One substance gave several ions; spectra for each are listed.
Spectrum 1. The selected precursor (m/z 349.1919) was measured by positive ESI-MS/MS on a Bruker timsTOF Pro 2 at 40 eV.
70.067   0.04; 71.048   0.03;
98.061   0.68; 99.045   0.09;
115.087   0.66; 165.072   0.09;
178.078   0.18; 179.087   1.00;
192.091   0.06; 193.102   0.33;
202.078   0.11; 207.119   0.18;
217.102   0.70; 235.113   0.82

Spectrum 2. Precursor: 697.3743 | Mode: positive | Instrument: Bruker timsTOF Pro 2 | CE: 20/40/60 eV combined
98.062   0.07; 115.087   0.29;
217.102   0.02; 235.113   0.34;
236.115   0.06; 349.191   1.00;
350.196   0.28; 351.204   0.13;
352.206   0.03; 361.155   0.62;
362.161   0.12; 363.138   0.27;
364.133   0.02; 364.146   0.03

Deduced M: 348.1846 from 349.1919 as [M+H]+; 348.1835 from 697.3743 as [2M+H]+.
{"formula": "C22H24N2O2", "fragments": "from the [2M+H]+ precursor, 349.191 C22H25N2O2+; 235.113 C17H15O+; 115.087 C5H11N2O+; 98.062 C5H8NO+", "smiles": "O=C1CCC(NC(=O)CCCc2ccc3c(c2)-c2ccccc2C3)CN1", "name": "4-(9H-fluoren-3-yl)-N-(6-oxopiperidin-3-yl)butanamide"}
